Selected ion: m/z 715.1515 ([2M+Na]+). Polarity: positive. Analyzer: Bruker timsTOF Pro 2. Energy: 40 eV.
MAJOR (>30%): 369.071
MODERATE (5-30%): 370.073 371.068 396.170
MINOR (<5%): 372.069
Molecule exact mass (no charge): 346.0810. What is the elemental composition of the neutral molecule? C17H18N2O2S2.
